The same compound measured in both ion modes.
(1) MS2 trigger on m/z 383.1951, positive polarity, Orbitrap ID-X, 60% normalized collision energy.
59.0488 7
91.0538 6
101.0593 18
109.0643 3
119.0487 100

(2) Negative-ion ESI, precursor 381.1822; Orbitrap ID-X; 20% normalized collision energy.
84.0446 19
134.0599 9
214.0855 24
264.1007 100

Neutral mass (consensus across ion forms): 382.1878 from 383.1951 as [M+H]+; 382.1895 from 381.1822 as [M-H]-
Formula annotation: C22H26N2O4. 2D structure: COC(=O)CCCNC(=O)C(Cc1ccccc1)NC(=O)c1ccc(C)cc1.
